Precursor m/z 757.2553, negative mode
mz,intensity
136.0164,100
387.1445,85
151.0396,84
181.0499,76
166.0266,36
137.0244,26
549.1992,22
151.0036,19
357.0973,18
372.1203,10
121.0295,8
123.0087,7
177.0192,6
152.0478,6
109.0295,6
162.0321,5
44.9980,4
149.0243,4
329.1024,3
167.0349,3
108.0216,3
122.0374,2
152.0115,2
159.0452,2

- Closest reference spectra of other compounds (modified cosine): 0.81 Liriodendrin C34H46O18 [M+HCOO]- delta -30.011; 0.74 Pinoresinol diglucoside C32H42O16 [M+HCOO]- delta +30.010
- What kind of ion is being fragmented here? [M+HCOO]-
- Anyone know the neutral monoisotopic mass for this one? 712.2578
- Neutral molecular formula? C33H44O17
- Proposed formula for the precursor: C34H45O19-
- Assign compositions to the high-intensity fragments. 549.1992 C27H33O12-; 387.1445 C21H23O7-; 372.1203 C20H20O7-; 357.0973 C19H17O7-; 181.0499 C9H9O4-; 151.0396 C8H7O3-; 123.0087 C6H3O3-; 121.0295 C7H5O2-
- What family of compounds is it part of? Lignan glycosides
- NP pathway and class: Shikimates and Phenylpropanoids > Lignans
- Compound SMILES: O1CC2C(c3cc(OC)c(OC4OC(CO)C(O)C(O)C4O)c(OC)c3)OCC2C1c1ccc(OC2OC(CO)C(O)C(O)C2O)c(OC)c1
- Best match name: (+)-Medioresinol Di-O-
- Which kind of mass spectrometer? Orbitrap ID-X, MSn scans merged into one pseudo-MS2
- Energy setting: NCE 15/20/40/60 merged
